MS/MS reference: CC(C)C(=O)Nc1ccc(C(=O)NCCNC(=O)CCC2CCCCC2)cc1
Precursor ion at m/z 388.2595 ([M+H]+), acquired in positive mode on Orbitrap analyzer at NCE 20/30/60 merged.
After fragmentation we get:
120.0441:35.4(C7H6NO+) 121.0282:2.4 181.1699:34.1(C11H21N2+)
182.1538:4.2(C11H20NO+) 190.0861:100.0(C11H12NO2+) 232.1445:8.1(C13H18N3O+)
233.1285:25.4(C13H17N2O2+) 250.1549:27.1(C13H20N3O2+) 388.2586:15.8(C22H34N3O3+)
